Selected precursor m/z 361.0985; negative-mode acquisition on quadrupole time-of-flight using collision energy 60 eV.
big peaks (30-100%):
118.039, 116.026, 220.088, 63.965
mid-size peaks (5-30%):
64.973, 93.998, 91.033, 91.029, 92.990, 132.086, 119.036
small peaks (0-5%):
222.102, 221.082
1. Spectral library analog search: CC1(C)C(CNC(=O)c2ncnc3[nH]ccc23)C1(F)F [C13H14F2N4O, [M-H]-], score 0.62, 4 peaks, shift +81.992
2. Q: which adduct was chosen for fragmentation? [M+HCOO]-
3. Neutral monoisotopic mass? 316.0994
4. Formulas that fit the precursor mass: C15H16N4O2S (+2.8 ppm), C7H12F4N8O2 (-5.2 ppm), C12H26ClO3PS (-8.2 ppm); 61 CHNOPSFCl formulas within 10 ppm
5. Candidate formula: C15H16N4O2S
6. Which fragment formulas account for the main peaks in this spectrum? 222.102 C14H12N3-, 220.088 C14H10N3-, 118.039 C6H4N3-, 116.026 C6H2N3-, 93.998 CH4NO2S-, 92.990 CH3NO2S-, 91.029 C5H3N2-
7. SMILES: CNS(=O)(=O)Cc1ccc(CNc2ccc(C#N)cn2)cc1
